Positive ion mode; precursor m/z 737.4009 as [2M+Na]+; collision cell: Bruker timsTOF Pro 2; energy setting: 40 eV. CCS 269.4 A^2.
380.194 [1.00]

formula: C20H27N3O3
